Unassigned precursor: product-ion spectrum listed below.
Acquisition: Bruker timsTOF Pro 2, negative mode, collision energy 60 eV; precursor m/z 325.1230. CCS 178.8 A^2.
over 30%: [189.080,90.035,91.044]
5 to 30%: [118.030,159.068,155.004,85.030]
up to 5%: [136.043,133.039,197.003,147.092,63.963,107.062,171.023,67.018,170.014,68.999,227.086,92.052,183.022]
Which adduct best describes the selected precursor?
[M-H]-
What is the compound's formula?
C15H22N2O4S
Compound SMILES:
CC(C)(C)NS(=O)(=O)c1cccc(NC(=O)C2CCOC2)c1
